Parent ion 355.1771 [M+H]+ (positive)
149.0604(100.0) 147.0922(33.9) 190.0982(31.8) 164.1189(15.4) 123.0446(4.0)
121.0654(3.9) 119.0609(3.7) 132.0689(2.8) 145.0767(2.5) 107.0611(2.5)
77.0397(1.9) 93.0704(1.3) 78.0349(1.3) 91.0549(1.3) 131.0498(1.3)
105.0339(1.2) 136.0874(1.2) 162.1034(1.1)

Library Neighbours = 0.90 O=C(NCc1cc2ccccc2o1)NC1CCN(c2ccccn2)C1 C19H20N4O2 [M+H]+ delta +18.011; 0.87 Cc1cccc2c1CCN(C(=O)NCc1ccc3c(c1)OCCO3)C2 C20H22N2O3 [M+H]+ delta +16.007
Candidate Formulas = C19H22N4O3 (+1.8 ppm), C14H22F4N4O2 (+5.5 ppm), C17H32Cl2O3 (-8.5 ppm), C16H23F5N2O (-9.1 ppm); 53 CHNOPSFCl formulas within 10 ppm
Formula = C19H22N4O3
Smiles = O=C(NCc1ccc2c(c1)OCCO2)NC1CCN(c2ccccn2)C1
Name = 1-[(2,3-dihydro-1,4-benzodioxin-6-yl)methyl]-3-[1-(pyridin-2-yl)pyrrolidin-3-yl]urea
Instrument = Bruker timsTOF Pro 2
Collision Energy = 40 eV
Ccs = 180.6
